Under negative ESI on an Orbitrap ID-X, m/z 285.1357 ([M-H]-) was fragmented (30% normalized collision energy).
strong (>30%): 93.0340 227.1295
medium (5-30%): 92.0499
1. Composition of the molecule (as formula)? C15H18N4O2
2. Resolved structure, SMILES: Cc1nc2n(n1)CC(NC(=O)COc1ccccc1)CC2
